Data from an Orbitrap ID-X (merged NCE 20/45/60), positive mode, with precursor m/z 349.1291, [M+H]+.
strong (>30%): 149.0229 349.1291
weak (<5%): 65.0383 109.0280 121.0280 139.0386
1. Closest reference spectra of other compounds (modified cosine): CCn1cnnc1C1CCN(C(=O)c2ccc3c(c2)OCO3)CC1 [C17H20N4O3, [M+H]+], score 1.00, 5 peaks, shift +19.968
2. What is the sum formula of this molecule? C19H16N4O3
3. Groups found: amide, benzene ring
4. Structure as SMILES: O=C(c1ccc2c(c1)OCO2)N1CCn2c(nnc2-c2ccccc2)C1
